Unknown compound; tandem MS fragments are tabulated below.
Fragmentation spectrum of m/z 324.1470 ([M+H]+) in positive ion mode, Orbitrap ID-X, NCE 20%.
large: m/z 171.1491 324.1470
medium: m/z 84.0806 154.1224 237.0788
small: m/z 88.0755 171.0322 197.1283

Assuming [M+H]+, what neutral mass results? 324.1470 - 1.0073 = 323.1397 Da.
Taking C16H22ClN3O2 from the 16 candidates at 5 ppm (-1.0 ppm error, RDBE 7).
Reading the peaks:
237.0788 C12H14ClN2O+, loss of morpholine (C4H9NO)
197.1283 C10H17N2O2+, loss of C6H6ClN
171.1491 C9H19N2O+, loss of C7H4ClNO
154.1224 C9H16NO+, loss of C7H7ClN2O
84.0806 C5H10N+, loss of C11H13ClN2O2
Give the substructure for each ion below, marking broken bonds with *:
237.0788 *C1(CNC(=O)Nc2ccccc2Cl)CCC1
197.1283 *C(=O)NCC1(N2CCOCC2)CCC1
171.1491 *NCC1(N2CCOCC2)CCC1
154.1224 *CC1(N2CCOCC2)CCC1
These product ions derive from N(C(=O)NCC1(N2CCOCC2)CCC1)c1ccccc1Cl, molecular formula C16H22ClN3O2.
